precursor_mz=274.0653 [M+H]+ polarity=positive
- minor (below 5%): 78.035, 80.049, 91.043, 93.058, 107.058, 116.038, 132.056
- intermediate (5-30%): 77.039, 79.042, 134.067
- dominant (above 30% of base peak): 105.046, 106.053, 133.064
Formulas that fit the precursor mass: C13H11N3O2S (+3.0 ppm), C18H8FNO (-3.5 ppm), C12H13ClFNO3 (+4.5 ppm), C7H11ClF3N5O (-8.8 ppm); 34 CHNOPSFCl formulas within 10 ppm. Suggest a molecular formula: C13H11N3O2S. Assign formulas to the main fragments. 132.056 C7H6N3+; 77.039 C6H5+. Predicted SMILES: O=S(=O)(Nc1nc2ccccc2[nH]1)c1ccccc1. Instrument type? Bruker timsTOF Pro 2. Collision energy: 60 eV. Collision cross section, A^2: 154.2.
